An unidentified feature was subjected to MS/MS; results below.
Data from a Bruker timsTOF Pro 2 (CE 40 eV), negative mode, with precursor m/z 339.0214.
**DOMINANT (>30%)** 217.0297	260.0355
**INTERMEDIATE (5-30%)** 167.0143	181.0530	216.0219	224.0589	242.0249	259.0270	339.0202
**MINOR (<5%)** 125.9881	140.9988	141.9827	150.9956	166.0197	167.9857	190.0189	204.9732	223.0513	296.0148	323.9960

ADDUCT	[M-H]-
FORMULA	C14H13ClN2O4S
SMILES	COc1cc(S(=O)(=O)Nc2ccccc2C(N)=O)ccc1Cl
